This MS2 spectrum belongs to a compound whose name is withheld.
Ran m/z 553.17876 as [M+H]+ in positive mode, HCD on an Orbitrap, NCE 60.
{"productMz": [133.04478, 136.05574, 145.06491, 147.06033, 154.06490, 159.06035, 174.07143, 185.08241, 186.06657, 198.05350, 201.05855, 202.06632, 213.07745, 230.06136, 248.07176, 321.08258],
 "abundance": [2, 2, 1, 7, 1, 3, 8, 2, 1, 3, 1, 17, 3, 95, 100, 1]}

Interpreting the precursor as [M+H]+ gives M = 553.17876 - 1.0073, i.e. 552.1715 Da.
Only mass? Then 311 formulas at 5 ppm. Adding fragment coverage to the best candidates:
C22H26F2N8O5S 0.0 ppm, 100%
C27H26ClF5N4O -0.1 ppm, 100%
C26H26F5N4O2P +0.2 ppm, 100%
C25H23ClF2N10O +0.4 ppm, 100%
C30H22F2N6O3 -1.2 ppm, 100%
Tied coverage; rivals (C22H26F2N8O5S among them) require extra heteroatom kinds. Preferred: C30H22F2N6O3, -1.2 ppm, RDBE 22.
Fragment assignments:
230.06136 C13H9FNO2+, loss of C17H14FN5O
213.07745 C11H9N4O+, loss of C19H14F2N2O2
202.06632 C12H9FNO+, loss of C18H14FN5O2
174.07143 C11H9FN+, loss of C19H14FN5O3
The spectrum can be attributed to Merestinib, C30H22F2N6O3, Cc1ccc(C(=O)Nc2ccc(Oc3cc4cnn(C)c4cc3-c3cn[nH]c3)c(F)c2)c(=O)n1-c1ccc(F)cc1.
